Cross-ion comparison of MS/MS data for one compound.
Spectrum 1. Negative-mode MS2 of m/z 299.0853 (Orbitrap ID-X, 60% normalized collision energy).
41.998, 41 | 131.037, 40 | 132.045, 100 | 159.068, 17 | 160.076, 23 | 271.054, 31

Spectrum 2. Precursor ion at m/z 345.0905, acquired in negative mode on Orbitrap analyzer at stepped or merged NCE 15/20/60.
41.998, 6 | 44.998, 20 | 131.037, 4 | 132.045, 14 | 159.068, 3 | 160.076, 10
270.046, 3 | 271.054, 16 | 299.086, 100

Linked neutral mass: 300.0926 from 299.0853 as [M-H]-, 300.0923 from 345.0905 as [M+HCOO]-
Formula	C16H16N2O2S
Fragments	from the [M+HCOO]- precursor, 299.086 C16H15N2O2S-, 271.054 C14H11N2O2S-, 160.076 C10H10NO-, 132.045 C8H6NO-, 41.998 CNO-
Smiles	CCN1C(=O)Cc2cc(C(=O)NCc3cccs3)ccc21
Name	1-ETHYL-2-OXO-N-[(THIOPHEN-2-YL)METHYL]-2,3-DIHYDRO-1H-INDOLE-5-CARBOXAMIDE
